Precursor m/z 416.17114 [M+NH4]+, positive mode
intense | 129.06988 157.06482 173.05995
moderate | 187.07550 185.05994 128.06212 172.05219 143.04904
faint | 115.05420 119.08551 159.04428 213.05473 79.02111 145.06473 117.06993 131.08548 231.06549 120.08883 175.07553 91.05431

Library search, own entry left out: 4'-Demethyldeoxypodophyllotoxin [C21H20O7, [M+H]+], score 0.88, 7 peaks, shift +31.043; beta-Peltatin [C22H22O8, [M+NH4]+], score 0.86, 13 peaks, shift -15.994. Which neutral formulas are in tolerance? C22H22O7 (+1.9 ppm), C17H24Cl2N6O (-3.9 ppm), C10H23ClF4N8S (-4.5 ppm); 73 CHNOPSFCl formulas within 5 ppm. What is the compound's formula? C22H22O7. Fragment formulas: 173.05995 C11H9O2+, 157.06482 C11H9O+, 129.06988 C10H9+. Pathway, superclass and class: Shikimates and Phenylpropanoids > Lignans > Arylnaphthalene and aryltetralin lignans. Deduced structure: C12COC(=O)C1C(c1cc(OC)c(OC)c(OC)c1)c1cc3c(cc1C2)OCO3. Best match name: Deoxypodophyllotoxin. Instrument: Orbitrap ID-X. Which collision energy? 60% (normalized).
